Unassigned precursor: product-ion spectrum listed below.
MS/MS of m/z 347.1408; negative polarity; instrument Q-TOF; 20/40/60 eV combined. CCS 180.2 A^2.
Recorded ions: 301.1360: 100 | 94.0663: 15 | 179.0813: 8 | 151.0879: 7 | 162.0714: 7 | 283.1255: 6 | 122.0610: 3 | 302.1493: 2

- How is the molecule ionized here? [M+HCOO]-
- What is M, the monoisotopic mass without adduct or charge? 302.1431
- What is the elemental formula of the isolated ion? C18H20FN2O4-
- Deduce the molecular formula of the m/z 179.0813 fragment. C9H11N2O2-
- Precursor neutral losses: CH2O2 (formic acid from the adduct) to 301.1360
- What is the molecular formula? C17H19FN2O2
- Output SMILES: Cc1cc(C)c(C(=O)N2CC(O)CC2c2cccc(F)c2)[nH]1
